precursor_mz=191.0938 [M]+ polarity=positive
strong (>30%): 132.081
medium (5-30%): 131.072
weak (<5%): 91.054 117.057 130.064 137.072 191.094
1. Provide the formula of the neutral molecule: C11H13NO2
2. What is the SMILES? OC(=O)CC1CN(C)c2ccccc21
3. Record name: 2-(1-methyl-2,3-dihydro-1H-indol-3-yl)acetic acid
4. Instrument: Orbitrap ID-X
5. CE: 30% (normalized)
